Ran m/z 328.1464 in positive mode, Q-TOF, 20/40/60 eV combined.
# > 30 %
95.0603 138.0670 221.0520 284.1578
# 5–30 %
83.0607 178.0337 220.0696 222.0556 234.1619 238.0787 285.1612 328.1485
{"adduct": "[M+H]+", "candidate_formulas": "C13H21F4N3S (-0.3 ppm), C15H19F2N3O3 (-1.0 ppm), C11H26N3O4PS (+2.9 ppm), C10H17N9O4 (-3.7 ppm), C18H21N3OS (-4.3 ppm); 44 CHNOPSFCl formulas within 10 ppm", "formula": "C15H19F2N3O3", "smiles": "C12(CC(=O)NC(C(=O)O)c3ccnn3C)CCCCC1C2(F)F"}
